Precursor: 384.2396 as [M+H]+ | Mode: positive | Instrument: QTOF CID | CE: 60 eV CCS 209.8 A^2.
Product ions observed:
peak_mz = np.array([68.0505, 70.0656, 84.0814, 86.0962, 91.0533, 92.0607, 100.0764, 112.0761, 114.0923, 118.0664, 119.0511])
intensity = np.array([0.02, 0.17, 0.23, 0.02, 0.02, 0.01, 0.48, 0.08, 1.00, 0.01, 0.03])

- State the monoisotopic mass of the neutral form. 383.2321
- State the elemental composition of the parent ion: C21H30N5O2+
- Assign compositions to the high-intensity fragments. 114.0923 C6H12NO+, 112.0761 C6H10NO+, 100.0764 C5H10NO+, 84.0814 C5H10N+, 70.0656 C4H8N+
- Precursor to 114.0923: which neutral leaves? C15H18N4O
- What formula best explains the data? C21H29N5O2
- Which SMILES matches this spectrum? O=C(Nc1cnn(CCN2CCOCC2)c1)c1cccc(CN2CCCC2)c1
